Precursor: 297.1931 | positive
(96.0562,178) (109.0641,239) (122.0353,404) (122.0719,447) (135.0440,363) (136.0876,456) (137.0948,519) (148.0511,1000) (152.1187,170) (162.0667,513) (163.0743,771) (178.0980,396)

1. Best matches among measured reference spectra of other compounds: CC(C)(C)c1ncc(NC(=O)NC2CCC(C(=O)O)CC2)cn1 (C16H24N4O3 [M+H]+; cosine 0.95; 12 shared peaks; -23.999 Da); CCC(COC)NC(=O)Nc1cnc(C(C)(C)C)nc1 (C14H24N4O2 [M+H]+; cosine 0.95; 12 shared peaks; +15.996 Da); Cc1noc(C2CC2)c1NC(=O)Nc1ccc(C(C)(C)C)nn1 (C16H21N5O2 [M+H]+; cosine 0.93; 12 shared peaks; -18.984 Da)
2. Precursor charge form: [M+H]+
3. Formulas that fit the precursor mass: C11H25FN4O4 (-0.5 ppm), C14H24N4O3 (+3.3 ppm), C14H27ClF2N2 (+9.3 ppm); 13 CHNOPSFCl formulas within 10 ppm
4. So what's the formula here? C14H24N4O3
5. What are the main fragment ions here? 178.0980 C9H12N3O+, 162.0667 C8H8N3O+, 152.1187 C8H14N3+, 136.0876 C7H10N3+, 122.0353 C5H4N3O+, 96.0562 C4H6N3+
6. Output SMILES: N(C(=O)NC(CO)CCOC)c1cnc(C(C)(C)C)nc1
7. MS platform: Bruker timsTOF Pro 2
8. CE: 60 eV
9. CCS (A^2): 178.3
